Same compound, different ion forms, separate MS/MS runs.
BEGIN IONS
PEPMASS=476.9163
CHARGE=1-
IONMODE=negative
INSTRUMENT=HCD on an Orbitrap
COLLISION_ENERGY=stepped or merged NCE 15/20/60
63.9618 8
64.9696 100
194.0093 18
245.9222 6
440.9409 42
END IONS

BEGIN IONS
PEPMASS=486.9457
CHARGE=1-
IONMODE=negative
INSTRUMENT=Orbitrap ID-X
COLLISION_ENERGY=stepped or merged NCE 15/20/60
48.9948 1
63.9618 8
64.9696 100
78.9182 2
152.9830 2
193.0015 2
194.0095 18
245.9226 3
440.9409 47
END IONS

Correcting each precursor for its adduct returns 441.9469 from 476.9163 as [M+Cl]-, 441.9475 from 486.9457 as [M+HCOO]-.
Which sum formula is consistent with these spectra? C16H15BrN2O2S3. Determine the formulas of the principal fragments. from the [M+Cl]- precursor, 440.9409 C16H14BrN2O2S3-, 245.9222 C7H5BrNO2S-, 63.9618 O2S-. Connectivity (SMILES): Cc1nc(-c2cc(S(=O)(=O)NCc3ccc(Br)cc3)c(C)s2)cs1.
